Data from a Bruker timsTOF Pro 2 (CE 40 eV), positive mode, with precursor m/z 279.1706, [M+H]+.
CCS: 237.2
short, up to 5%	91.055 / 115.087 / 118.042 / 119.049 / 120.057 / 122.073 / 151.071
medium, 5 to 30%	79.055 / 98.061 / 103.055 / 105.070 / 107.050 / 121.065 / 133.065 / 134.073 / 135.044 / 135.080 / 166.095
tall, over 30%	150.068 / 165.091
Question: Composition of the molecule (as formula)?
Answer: C15H22N2O3
Question: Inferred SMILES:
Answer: COc1ccc(C(C)NC(=O)N2CCCC2)cc1OC
